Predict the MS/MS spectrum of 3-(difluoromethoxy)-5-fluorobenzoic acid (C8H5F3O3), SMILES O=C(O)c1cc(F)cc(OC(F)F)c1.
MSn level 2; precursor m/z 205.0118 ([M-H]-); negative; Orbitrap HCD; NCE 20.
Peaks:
m_z 93.015 | RelativeIntensity 35 | annotation C6H2F-; m_z 111.025 | RelativeIntensity 484 | annotation C6H4FO-; m_z 113.021 | RelativeIntensity 505 | annotation C6H3F2-; m_z 141.016 | RelativeIntensity 27 | annotation C7H3F2O-; m_z 161.022 | RelativeIntensity 1000 | annotation C7H4F3O-; m_z 205.011 | RelativeIntensity 287 | annotation C8H4F3O3-
